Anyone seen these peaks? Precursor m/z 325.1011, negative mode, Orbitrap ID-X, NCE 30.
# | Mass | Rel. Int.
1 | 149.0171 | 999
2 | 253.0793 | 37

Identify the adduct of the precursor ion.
[M-H]-
Deduce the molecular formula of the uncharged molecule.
C18H18N2O2S
Functional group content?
carboxylic acid, thioether, benzene ring, imidazole
Give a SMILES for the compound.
O=C(O)CCn1c(SCCc2ccccc2)nc2ccccc21
What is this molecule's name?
3-(2-[(2-Phenylethyl)thio]-1H-benzimidazol-1-yl)propanoic acid
